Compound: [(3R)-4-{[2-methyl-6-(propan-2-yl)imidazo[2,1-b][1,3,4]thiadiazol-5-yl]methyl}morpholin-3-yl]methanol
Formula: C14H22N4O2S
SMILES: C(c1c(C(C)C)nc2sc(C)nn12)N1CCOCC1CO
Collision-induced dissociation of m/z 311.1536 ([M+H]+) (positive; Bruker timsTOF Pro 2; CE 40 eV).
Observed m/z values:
130.087 / 176 (C6H12NO2+); 140.029 / 106 (C5H6N3S+); 141.049 / 58; 179.052 / 553; 182.076 / 1000 (C8H12N3S+); 194.076 / 543 (C9H12N3S+)
